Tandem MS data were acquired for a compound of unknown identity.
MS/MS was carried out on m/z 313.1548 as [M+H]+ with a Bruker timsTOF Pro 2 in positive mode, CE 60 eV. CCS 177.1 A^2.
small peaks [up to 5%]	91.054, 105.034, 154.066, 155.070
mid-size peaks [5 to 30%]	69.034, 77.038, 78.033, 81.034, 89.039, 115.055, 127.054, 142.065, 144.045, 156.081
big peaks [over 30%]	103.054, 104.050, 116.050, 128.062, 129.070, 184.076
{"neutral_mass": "312.1474", "precursor_ion": "C18H21N2O3+", "fragments": "184.076 C12H10NO+, 156.081 C11H10N+, 116.050 C8H6N+", "diagnostic_ions": "77.038 = phenyl", "formula": "C18H20N2O3", "rdbe": "10", "groups": "amide, alcohol, benzene ring, piperidine", "smiles": "O=C(c1nc(-c2ccccc2)oc1C1CC1)N1CCC(O)CC1", "name": "1-(5-cyclopropyl-2-phenyl-1,3-oxazole-4-carbonyl)piperidin-4-ol"}
